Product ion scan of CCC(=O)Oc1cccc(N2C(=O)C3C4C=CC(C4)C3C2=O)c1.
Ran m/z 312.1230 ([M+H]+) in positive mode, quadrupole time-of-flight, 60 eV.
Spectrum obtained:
{"mz_array": [93.034,116.050,120.045,134.060,144.045,148.040,162.055,190.050], "intensity_array": [33.2,32.3,27.1,30.5,78.0,100.0,32.2,23.8], "label": ["C6H5O+","C8H6N+","C7H6NO+","C8H8NO+","C9H6NO+","C8H6NO2+","C9H8NO2+","C10H8NO3+"]}
CCS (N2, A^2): 169.8
